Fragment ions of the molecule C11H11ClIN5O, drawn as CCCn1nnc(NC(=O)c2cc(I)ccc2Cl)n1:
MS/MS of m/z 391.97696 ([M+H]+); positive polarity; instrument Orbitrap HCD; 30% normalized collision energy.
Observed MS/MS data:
{264.89111, 1000} [C7H3ClIO+]
{349.92987, 853} [C8H6ClIN5O+]
{149.02292, 217}
{391.97726, 180} [C11H12ClIN5O+]
{321.92426, 126}
